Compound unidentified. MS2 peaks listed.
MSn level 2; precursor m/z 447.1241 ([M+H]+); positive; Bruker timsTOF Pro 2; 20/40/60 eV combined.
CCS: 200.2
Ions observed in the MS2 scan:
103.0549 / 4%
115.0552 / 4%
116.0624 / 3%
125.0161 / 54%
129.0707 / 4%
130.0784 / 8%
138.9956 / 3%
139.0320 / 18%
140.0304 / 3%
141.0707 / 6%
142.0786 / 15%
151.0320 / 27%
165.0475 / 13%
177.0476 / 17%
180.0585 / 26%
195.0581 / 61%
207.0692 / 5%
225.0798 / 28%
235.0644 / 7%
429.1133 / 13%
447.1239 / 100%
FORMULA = C23H24Cl2N2O3
SMILES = O=C1C(NC(=O)C2(c3ccccc3Cl)CCOCC2)CCCN1c1ccccc1Cl
